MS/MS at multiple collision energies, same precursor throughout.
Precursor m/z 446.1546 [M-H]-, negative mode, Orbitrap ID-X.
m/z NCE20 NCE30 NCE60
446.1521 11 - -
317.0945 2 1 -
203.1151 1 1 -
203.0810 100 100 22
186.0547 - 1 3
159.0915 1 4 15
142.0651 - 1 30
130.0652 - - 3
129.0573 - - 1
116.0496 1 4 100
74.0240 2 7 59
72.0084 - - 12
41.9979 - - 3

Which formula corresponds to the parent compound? C25H25N3O3S
Compound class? Organic acids and derivatives / Carboxylic acids and derivatives
Compound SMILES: CC(C)c1ccc(-c2nc(CC(=O)NC(Cc3c[nH]c4ccccc34)C(=O)O)cs2)cc1
